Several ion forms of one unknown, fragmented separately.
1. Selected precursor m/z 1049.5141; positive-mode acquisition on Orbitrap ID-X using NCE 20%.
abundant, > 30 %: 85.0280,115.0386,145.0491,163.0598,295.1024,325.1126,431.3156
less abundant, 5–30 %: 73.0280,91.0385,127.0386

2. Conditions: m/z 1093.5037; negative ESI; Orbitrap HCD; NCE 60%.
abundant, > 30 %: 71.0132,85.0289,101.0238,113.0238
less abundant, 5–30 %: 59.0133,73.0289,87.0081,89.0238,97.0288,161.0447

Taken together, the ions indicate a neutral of 1048.5068 from 1049.5141 as [M+H]+; 1048.5055 from 1093.5037 as [M+HCOO]-.
Give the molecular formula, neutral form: C50H80O23
Annotate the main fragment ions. from the [M+HCOO]- precursor, 113.0238 C5H5O3-; 101.0238 C4H5O3-; 97.0288 C5H5O2-; 85.0289 C4H5O2-; 71.0132 C3H3O2-
Natural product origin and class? Terpenoids; Steroids; Spirostane steroids
Identify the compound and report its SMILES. CC1CCC2(OC1)OC1CC3C4CCC5CC(OC6OC(CO)C(OC7OC(CO)C(O)C(OC8OCC(O)C(O)C8O)C7OC7OC(CO)C(O)C(O)C7O)C(O)C6O)CCC5(C)C4CC(=O)C3(C)C1C2C
